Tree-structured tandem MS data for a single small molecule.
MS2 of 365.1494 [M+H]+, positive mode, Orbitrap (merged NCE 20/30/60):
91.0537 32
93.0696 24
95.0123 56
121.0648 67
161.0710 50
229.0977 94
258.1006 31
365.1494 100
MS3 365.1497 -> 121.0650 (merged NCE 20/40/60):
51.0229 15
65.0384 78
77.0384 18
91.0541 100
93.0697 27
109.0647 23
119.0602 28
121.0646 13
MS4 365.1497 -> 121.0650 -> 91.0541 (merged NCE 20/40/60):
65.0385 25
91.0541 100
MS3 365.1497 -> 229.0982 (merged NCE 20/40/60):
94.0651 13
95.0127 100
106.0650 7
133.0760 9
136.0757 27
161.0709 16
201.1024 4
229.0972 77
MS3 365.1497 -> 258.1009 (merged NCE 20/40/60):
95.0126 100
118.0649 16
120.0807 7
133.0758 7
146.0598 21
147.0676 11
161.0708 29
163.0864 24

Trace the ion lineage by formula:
C21H21N2O4+ -(C13H12N2O3)-> C8H9O+ -(CH2O)-> C7H7+
C21H21N2O4+ -(C8H8O2)-> C13H13N2O2+
C21H21N2O4+ -(C7H7O)-> C14H14N2O3+
Provide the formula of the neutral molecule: C21H20N2O4. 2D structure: Cc1ccc(OCC(=O)Nc2ccc(NC(=O)c3ccco3)c(C)c2)cc1.
